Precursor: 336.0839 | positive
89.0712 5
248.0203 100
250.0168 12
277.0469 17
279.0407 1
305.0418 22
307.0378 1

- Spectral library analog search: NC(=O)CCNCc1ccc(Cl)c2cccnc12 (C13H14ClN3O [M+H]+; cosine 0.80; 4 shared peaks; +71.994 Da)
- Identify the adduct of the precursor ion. [M+H]+
- Which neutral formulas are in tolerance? C15H17N3O2S2 (+1.2 ppm), C9H14ClN7O5 (+6.4 ppm), C11H13N9S2 (+9.2 ppm); 86 CHNOPSFCl formulas within 10 ppm
- Predicted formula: C15H17N3O2S2
- What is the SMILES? CNC(=O)CNC(=O)c1c(-n2cccc2)sc2c1CCSC2
- MS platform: Bruker timsTOF Pro 2
- Collision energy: 20 eV
- Collision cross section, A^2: 177.1
